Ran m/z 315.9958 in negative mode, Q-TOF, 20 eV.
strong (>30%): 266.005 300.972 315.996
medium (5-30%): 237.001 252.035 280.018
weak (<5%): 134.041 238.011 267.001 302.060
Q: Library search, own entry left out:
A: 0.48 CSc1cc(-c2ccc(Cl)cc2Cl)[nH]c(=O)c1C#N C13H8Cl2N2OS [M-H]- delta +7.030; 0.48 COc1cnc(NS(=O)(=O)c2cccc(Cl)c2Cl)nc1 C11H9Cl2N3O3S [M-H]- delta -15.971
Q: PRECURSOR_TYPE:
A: [M-H]-
Q: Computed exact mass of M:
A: 317.0037
Q: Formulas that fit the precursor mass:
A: C11H9ClFN3O3S (-2.0 ppm), C10H6F6NO2P (-3.0 ppm), C10H6F3N5S2 (+4.4 ppm), C11H3F4N3O4 (-9.1 ppm); 79 CHNOPSFCl formulas within 10 ppm
Q: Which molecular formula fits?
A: C11H9ClFN3O3S
Q: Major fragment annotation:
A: 300.972 C10H5ClFN3O3S-; 280.018 C11H7FN3O3S-; 266.005 C10H5FN3O3S-
Q: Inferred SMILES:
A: COc1cnc(NS(=O)(=O)c2ccc(F)cc2Cl)nc1
Q: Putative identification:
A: 2-chloro-4-fluoro-N-(5-methoxypyrimidin-2-yl)benzene-1-sulfonamide
